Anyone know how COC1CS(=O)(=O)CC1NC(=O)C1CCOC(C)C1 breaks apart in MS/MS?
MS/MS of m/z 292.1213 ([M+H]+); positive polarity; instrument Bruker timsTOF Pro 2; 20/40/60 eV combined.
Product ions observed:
short [<5%]:
69.070 [C5H9+], 109.066 [C7H9O+], 134.027 [C4H8NO2S+]
medium [5-30%]:
79.055 [C6H7+], 99.081 [C6H11O+]
tall [>30%]:
81.070 [C6H9+], 127.076 [C7H11O2+], 166.054 [C5H12NO3S+], 292.121 [C12H22NO5S+]
